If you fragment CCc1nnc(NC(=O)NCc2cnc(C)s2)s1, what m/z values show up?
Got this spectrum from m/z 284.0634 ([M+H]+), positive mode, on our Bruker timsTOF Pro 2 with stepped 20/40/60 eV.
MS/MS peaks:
69.009 3 C2HN2O+
70.996 4
75.002 2
100.022 50 C4H6NS+
112.022 13 C5H6NS+
113.028 39 C5H7NS+
129.049 57 C5H9N2S+
130.045 23 C4H8N3S+
155.028 100 C6H7N2OS+
156.024 65 C5H6N3OS+
185.050 5 C6H9N4OS+
284.064 6 C10H14N5OS2+
